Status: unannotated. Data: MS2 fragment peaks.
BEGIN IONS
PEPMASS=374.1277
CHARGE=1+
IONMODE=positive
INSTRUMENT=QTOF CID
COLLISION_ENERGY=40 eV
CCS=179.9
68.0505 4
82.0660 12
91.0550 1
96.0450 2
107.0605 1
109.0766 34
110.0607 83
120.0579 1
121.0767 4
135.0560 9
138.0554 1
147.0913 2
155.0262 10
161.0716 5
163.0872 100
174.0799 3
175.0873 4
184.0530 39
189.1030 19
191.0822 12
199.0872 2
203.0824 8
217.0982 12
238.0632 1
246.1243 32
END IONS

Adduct [M+H]+ -> M = 374.1277 - 1.0073 = 373.1204 Da
Taking C19H20ClN3O3 from the 103 candidates at 10 ppm (+3.0 ppm error, RDBE 11).
What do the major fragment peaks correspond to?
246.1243 C13H16N3O2+, loss of C6H5ClO
191.0822 C10H11N2O2+, loss of C9H10ClNO
189.1030 C11H13N2O+, loss of C8H8ClNO2
184.0530 C9H11ClNO+, loss of C10H10N2O2
163.0872 C9H11N2O+, loss of C10H10ClNO2
155.0262 C8H8ClO+, loss of C11H13N3O2
110.0607 C6H8NO+, loss of C13H13ClN2O2
109.0766 C6H9N2+, loss of C13H12ClNO3
82.0660 C5H8N+, loss of C14H13ClN2O3
Fragment-to-structure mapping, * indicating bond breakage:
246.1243 *CCN1CC(C(=O)N(C)c2cccnc2)CC1=O
191.0822 *C(=O)CC(*)C(=O)N(C)c1cccnc1
184.0530 *CN(*)CCOc1ccccc1Cl
155.0262 *CCOc1ccccc1Cl
Formula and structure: C19H20ClN3O3; CN(C(=O)C1CC(=O)N(CCOc2ccccc2Cl)C1)c1cccnc1
